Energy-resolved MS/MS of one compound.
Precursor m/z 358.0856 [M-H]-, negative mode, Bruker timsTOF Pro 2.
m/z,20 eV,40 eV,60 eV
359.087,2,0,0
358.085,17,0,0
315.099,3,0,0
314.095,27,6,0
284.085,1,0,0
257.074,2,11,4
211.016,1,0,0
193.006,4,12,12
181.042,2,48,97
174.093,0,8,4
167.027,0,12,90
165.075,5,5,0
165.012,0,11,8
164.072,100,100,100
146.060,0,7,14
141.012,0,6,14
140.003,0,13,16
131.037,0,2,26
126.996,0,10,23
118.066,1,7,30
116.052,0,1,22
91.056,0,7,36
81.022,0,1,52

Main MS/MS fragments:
314.095 C18H17ClNO2-; 193.006 C10H6ClO2-; 181.042 C10H10ClO-; 167.027 C9H8ClO-; 165.012 C9H6ClO-; 164.072 C9H10NO2-; 146.060 C9H8NO-; 141.012 C7H6ClO-
Suggest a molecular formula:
C19H18ClNO4
Connectivity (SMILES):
O=C(O)CN(Cc1ccccc1)C(=O)C1COc2ccc(Cl)cc2C1
